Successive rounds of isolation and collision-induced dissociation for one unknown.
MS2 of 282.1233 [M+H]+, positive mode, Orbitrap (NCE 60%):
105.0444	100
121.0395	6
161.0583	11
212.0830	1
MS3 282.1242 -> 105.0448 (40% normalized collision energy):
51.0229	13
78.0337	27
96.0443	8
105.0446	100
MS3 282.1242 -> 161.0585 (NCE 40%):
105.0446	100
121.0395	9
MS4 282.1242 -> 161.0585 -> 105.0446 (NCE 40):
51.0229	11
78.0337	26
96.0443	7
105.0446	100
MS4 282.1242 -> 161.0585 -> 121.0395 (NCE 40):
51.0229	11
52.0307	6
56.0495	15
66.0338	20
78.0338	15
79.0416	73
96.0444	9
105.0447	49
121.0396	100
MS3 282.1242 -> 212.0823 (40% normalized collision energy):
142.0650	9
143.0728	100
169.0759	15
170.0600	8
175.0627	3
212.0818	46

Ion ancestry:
C16H16N3O2+ -(C8H9O)-> C8H7N3O+ -(C2H2N)-> C6H5N2O+
Formula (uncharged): C16H15N3O2
Any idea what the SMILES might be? Cc1cc(C)cc(OCc2nc(-c3cccnc3)no2)c1
